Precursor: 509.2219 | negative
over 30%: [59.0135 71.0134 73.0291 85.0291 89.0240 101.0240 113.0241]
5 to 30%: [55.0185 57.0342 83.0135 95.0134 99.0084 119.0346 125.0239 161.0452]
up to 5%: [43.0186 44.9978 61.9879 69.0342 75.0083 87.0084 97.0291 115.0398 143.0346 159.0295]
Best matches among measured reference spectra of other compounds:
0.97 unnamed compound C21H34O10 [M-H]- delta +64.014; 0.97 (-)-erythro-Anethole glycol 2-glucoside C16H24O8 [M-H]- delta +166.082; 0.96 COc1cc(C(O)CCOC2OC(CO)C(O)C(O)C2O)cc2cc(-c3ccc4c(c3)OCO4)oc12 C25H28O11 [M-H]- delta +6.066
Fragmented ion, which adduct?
[M+HCOO]-
Composition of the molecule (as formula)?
C21H36O11
Degrees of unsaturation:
4
Report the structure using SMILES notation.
C1(O)C(COC2OCC(O)(CO)C2O)OC(OC2CC3(C)CCC2C(C)(C)O3)C(O)C1O
Which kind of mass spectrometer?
Orbitrap ID-X
CE:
NCE 60%
